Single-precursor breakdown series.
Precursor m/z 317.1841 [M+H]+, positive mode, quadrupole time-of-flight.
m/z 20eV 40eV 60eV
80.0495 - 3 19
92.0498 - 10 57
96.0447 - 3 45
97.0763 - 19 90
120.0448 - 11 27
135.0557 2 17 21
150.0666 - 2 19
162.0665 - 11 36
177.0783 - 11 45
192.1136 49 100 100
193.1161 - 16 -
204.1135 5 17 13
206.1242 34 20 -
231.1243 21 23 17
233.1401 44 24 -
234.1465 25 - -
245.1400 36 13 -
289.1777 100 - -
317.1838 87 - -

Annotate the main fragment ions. 233.1401 C12H17N4O+; 177.0783 C8H9N4O+; 162.0665 C8H8N3O+; 150.0666 C7H8N3O+; 135.0557 C7H7N2O+; 120.0448 C7H6NO+
State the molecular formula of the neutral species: C14H20N8O
Structure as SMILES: Cn1nnnc1N1CCC(c2cc(O)nc(N3CCCC3)n2)C1
